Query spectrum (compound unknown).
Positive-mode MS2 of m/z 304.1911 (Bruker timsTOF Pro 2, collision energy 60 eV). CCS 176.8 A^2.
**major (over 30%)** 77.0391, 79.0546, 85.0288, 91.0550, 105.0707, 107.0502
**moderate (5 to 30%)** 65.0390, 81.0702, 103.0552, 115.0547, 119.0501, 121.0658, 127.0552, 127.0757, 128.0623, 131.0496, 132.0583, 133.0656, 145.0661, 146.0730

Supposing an [M+H]+ ion, M works out to 304.1911 - 1.0073 = 303.1838 Da.
Of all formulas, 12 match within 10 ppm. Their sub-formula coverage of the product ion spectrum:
C11H25N7OS -1.0 ppm, 83%
C18H25NO3 +1.3 ppm, 100%
C12H26N5O2P +4.7 ppm, 84%
C11H22FN7O2 +6.3 ppm, 85%
C16H22FN5 -6.9 ppm, 74%
C18H25NO3 (+1.3 ppm, RDBE 7) gives the best fit to the product ions.
Peak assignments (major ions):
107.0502 C7H7O+, loss of C11H19NO2
105.0707 C8H9+, loss of C10H17NO3
91.0550 C7H7+, loss of C11H19NO3; benzyl/tropylium
79.0546 C6H7+, loss of C12H19NO3
77.0391 C6H5+, loss of C12H21NO3; phenyl
The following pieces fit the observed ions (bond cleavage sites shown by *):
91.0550 *Cc1ccccc1*
79.0546 *c1ccccc1*
77.0391 *c1ccccc1*
So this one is N-{[2-(cyclopropylmethoxy)phenyl]methyl}-3-(oxolan-2-yl)propanamide, C18H25NO3, with SMILES O=C(CCC1CCCO1)NCc1ccccc1OCC1CC1.
